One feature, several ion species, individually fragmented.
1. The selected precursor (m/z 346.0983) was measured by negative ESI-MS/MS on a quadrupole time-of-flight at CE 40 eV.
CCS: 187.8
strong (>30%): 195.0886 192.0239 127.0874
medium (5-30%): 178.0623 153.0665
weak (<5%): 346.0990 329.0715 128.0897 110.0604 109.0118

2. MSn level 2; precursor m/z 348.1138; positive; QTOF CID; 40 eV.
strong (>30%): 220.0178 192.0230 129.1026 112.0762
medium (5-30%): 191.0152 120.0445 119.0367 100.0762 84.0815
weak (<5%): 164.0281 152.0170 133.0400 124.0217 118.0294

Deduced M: 347.1056 from 346.0983 as [M-H]-, 347.1065 from 348.1138 as [M+H]+.
- Anyone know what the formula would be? C15H17N5O3S
- Annotate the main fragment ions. from the [M+H]+ precursor, 220.0178 C9H6N3O2S+, 192.0230 C8H6N3OS+, 129.1026 C6H13N2O+, 112.0762 C6H10NO+, 84.0815 C5H10N+
- Elucidated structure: NC(=O)C1CCCN(C(=O)Nc2nnc(C=Cc3ccco3)s2)C1
- Structure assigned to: N1-{5-[2-(furan-2-yl)ethenyl]-1,3,4-thiadiazol-2-yl}piperidine-1,3-dicarboxamide
